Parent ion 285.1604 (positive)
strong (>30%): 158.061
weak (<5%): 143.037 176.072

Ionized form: [M+H]+. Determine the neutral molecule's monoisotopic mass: 284.1525. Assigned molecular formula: C17H20N2O2. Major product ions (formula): 158.061 C10H8NO+. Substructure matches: amide, methoxy, benzene ring, pyridine, piperidine. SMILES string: COc1ccc2nc(C(=O)N3CCCC(C)C3)ccc2c1. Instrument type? Bruker timsTOF Pro 2. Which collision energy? 40 eV. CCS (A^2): 168.7.
